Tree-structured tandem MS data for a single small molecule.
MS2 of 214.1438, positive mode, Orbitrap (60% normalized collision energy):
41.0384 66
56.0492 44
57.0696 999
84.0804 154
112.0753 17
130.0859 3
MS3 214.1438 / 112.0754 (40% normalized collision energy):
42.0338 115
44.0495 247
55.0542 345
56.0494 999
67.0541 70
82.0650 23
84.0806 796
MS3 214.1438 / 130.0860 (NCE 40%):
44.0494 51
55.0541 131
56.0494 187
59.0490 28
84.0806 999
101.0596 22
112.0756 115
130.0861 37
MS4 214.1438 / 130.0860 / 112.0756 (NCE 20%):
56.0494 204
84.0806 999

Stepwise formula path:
C11H20NO3+, minus C5H10O2 gives C6H10NO+
C11H20NO3+, minus C5H8O gives C6H12NO2+, minus H2O gives C6H10NO+
Selected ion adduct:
[M+H]+
Which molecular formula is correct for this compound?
C11H19NO3
Putative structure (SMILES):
CC(C)(C)C(=O)N1CCCC(C(=O)O)C1
